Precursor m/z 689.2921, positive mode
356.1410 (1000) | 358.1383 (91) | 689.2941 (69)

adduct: [2M+Na]+
formula: C17H23N3O2S
instrument: Bruker timsTOF Pro 2
collision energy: 20 eV
ccs: 269.3
